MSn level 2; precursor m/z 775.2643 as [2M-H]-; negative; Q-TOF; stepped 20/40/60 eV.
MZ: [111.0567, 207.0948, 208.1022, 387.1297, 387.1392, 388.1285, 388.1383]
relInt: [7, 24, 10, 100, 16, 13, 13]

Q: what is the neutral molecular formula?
C19H21FN4O2S
Write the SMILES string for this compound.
c1(F)ccc(C(=O)N2CCN(C(=O)Nc3nc4c(s3)CCCC4)CC2)cc1
Proper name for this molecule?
4-(4-fluorobenzoyl)-N-(4,5,6,7-tetrahydro-1,3-benzothiazol-2-yl)piperazine-1-carboxamide
